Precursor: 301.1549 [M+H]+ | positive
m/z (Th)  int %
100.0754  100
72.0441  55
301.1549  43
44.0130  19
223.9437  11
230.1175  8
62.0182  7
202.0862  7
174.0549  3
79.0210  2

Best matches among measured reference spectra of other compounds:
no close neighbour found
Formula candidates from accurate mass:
C9H22ClFN6O2 (-0.2 ppm), C17H20N2O3 (+0.8 ppm), C14H21FN2O4 (-3.0 ppm); 16 CHNOPSFCl formulas within 5 ppm
Formula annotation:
C17H20N2O3
Which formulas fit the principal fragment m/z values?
202.0862 C12H12NO2+, 100.0754 C5H10NO+, 72.0441 C3H6NO+
Compound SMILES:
CCN(CC)C(=O)Oc1cc(=O)n2c3c(cccc13)CCC2
Which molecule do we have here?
5-oxo-2,3-dihydro-1H,5H-pyrido[3,2,1-ij]quinolin-7-yl diethylcarbamate
MS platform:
Orbitrap ID-X, MSn scans merged into one pseudo-MS2
Which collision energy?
NCE 20/30/40/60 merged
